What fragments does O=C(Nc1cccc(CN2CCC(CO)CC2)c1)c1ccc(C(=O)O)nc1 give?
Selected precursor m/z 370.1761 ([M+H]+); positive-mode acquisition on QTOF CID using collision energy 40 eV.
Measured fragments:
      m/z      Int.
-------------------
 114.0917         9
 132.0443        17
 156.0813        10
 183.0680        11
 183.0923        10
 184.0759        39
 193.0767        17
 211.0870       100
